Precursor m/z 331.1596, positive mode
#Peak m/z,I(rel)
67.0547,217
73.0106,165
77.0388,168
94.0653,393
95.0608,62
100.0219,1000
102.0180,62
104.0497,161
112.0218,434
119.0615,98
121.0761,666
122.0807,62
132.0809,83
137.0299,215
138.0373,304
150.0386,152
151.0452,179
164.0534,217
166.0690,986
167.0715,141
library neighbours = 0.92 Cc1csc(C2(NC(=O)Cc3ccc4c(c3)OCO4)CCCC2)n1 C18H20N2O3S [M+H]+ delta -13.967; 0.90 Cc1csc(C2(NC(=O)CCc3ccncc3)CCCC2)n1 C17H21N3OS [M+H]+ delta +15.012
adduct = [M+H]+
formula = C17H22N4OS
fragments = 166.0690 C9H12NS+; 121.0761 C7H9N2+; 100.0219 C4H6NS+
smiles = Cc1csc(C2(NC(=O)C3CCc4[nH]cnc4C3)CCCC2)n1
name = N-[1-(4-methyl-1,3-thiazol-2-yl)cyclopentyl]-4,5,6,7-tetrahydro-1H-1,3-benzodiazole-5-carboxamide
instrument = Bruker timsTOF Pro 2
collision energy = 60 eV
ccs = 179.0
